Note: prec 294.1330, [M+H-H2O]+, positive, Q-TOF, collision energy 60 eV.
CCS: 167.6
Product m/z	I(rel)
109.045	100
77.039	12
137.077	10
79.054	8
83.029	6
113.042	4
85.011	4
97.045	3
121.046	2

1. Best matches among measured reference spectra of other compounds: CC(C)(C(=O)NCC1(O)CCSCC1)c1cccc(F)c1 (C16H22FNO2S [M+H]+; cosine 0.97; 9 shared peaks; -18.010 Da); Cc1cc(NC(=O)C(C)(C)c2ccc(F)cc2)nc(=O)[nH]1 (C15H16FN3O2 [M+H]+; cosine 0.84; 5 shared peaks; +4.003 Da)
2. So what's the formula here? C16H22FNO2S
3. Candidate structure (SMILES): CC(C)(C(=O)NCC1(O)CCSCC1)c1ccc(F)cc1
